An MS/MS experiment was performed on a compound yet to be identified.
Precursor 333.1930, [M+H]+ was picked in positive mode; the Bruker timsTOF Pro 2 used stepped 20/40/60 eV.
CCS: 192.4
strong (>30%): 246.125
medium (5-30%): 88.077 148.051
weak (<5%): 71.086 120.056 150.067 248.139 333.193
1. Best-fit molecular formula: C17H24N4O3
2. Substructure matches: tertiary amine, pyridine, morpholine
3. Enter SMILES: CCC(C)Cc1nc(-c2cc(CN3CCOCC3)c[nH]c2=O)no1
